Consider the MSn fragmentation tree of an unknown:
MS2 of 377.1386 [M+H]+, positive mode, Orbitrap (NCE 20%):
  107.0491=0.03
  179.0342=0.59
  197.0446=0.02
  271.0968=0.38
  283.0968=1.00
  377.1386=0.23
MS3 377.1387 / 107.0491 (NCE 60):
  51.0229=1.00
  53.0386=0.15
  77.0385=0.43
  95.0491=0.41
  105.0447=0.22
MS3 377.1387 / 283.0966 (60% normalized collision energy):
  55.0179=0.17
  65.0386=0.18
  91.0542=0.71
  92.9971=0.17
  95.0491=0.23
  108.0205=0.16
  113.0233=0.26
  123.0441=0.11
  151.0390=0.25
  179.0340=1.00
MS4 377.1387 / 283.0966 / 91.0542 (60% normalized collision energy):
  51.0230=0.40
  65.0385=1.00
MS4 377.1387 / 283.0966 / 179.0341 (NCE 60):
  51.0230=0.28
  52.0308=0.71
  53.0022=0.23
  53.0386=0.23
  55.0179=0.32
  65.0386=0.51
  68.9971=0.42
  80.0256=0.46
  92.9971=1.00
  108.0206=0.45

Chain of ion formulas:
C23H21O5+, minus C16H14O4 gives C7H7O+
C23H21O5+, minus C6H6O gives C17H15O4+, minus C10H8O4 gives C7H7+
C23H21O5+, minus C6H6O gives C17H15O4+, minus C8H8 gives C9H7O4+
1. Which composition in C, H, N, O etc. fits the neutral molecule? C23H20O5
2. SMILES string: COc1cc(O)c(Cc2ccccc2O)c(O)c1C(=O)C=Cc1ccccc1
